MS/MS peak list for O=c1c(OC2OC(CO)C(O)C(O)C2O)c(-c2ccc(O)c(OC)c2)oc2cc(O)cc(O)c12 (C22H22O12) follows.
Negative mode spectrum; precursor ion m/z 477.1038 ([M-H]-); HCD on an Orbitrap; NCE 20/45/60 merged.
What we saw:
227.0341 (0.08); 242.0208 (0.14); 243.0286 (1.00); 257.0442 (0.26); 270.0156 (0.22); 271.0232 (0.77); 285.0388 (0.44); 286.0466 (0.15); 299.0178 (0.14); 314.0413 (1.00); 315.0491 (0.10); 477.1023 (0.45)
